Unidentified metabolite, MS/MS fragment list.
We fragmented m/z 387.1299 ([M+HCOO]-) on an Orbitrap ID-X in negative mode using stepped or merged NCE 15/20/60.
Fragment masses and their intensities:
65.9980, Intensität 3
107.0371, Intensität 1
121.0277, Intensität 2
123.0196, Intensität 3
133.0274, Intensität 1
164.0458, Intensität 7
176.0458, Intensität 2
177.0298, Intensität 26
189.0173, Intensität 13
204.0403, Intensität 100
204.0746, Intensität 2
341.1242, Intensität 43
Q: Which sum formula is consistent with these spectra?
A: C17H18N4O4
Q: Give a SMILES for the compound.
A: Cc1nc2onc(C)c2c(=O)n1CC(=O)Nc1ccc(OCC)cc1
Q: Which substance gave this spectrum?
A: 2-{3,6-DIMETHYL-4-OXO-4H,5H-[1,2]OXAZOLO[5,4-D]PYRIMIDIN-5-YL}-N-(4-ETHOXYPHENYL)ACETAMIDE
